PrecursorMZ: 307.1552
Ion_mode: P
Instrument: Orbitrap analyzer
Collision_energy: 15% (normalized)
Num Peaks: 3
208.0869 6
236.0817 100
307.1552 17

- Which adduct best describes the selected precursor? [M+H]+
- Give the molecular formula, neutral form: C18H18N4O
- Major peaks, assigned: 236.0817 C14H10N3O+; 208.0869 C13H10N3+
- Functional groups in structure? amide; benzene ring; pyridine; pyrrolidine; imidazole
- Structure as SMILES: O=C(Cn1c(-c2ccccn2)nc2ccccc21)N1CCCC1
